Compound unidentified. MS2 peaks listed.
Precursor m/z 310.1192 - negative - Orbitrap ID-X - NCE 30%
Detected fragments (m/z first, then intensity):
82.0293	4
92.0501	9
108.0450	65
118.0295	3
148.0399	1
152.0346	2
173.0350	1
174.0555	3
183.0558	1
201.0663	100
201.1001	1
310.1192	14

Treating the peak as [M-H]- leaves a neutral of 310.1192 + 1.0073 = 311.1265 Da.
Searched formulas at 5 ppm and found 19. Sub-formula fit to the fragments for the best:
C12H18ClN7O +1.1 ppm, 99%
C17H17N3O3 -1.7 ppm, 99%
C11H18N7O2P +1.7 ppm, 98%
C10H14FN9O2 +3.3 ppm, 98%
Parsimony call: C17H17N3O3 (-1.7 ppm, RDBE 11) beats C12H18ClN7O, which covers the fragments equally but needs more heteroatom kinds.
Fragment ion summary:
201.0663 C11H9N2O2-, loss of C6H7NO
108.0450 C6H6NO-, loss of C11H10N2O2
92.0501 C6H6N-, loss of C11H10N2O3
82.0293 C4H4NO-, loss of C13H12N2O2
Cleaved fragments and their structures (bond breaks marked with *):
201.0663 *C(=O)Nc1ccc(C(=O)NC2CC2)cc1
108.0450 *c1cccc(=O)n1C
92.0501 *Nc1ccc(*)cc1
82.0293 *C(=O)NC1CC1
Compound: Cn1c(C(=O)Nc2ccc(C(=O)NC3CC3)cc2)cccc1=O; Formula: C17H17N3O3
